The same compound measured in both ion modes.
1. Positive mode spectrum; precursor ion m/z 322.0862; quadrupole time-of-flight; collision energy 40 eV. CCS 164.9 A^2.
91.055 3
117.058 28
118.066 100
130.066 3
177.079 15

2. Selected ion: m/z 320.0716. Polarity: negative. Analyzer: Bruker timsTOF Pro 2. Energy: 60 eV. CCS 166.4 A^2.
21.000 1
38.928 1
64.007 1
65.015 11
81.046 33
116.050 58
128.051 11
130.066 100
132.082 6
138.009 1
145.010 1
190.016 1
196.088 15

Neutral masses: 321.0789 from 322.0862 as [M+H]+; 321.0789 from 320.0716 as [M-H]-.
{"formula": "C14H15N3O4S", "fragments": "from the [M+H]+ precursor, 177.079 C10H11NO2+, 130.066 C9H8N+, 118.066 C8H8N+, 117.058 C8H7N+", "smiles": "Cn1ccc(S(=O)(=O)N2CC(CC(=O)O)c3ccccc32)n1"}
